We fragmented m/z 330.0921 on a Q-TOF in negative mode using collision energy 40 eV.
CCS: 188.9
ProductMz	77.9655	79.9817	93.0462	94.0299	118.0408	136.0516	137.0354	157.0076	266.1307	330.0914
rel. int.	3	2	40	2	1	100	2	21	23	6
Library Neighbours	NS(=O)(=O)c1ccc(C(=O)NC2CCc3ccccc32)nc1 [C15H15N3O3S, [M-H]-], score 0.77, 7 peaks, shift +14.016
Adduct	[M-H]-
Neutral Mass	331.0991
Formula	C16H17N3O3S
Precursor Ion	C16H16N3O3S-
Rdbe	10
Smiles	NS(=O)(=O)c1ccc(C(=O)NC2CCc3ccccc3C2)nc1
